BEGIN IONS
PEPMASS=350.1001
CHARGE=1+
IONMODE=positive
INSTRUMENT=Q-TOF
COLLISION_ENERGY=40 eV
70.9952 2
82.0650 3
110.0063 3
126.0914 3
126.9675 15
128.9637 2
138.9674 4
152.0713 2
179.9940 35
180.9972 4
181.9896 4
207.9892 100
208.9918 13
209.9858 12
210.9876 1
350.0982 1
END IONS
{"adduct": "[M+H]+", "formula": "C16H19N3O2S2", "smiles": "Cc1nc(-c2cccs2)sc1C(=O)N1CCC(CC(N)=O)CC1"}
